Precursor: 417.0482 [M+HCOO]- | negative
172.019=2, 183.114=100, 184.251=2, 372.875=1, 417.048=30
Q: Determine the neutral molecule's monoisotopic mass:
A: 372.0507
Q: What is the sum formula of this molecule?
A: C15H21BrN2O2S
Q: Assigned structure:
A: C(Cc1sccc1Br)NC(=O)NC1C2CCC(C2)C1CO
Q: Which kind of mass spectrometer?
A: Bruker timsTOF Pro 2
Q: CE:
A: 20 eV
Q: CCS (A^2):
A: 190.7
